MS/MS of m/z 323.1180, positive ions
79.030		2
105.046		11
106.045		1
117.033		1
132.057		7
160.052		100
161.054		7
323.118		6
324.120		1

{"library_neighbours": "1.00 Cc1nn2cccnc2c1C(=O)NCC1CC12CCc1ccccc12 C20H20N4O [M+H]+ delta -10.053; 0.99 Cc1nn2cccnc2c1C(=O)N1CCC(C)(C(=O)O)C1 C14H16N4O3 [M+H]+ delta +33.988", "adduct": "[M+H]+", "neutral_mass": "322.1100", "formula": "C14H18N4O3S", "fragments": "160.052 C8H6N3O+, 132.057 C7H6N3+", "smiles": "Cc1nn2cccnc2c1C(=O)NCC1(S(C)(=O)=O)CCC1", "instrument": "Bruker timsTOF Pro 2", "collision_energy": "stepped 20/40/60 eV", "ccs": "169.6"}
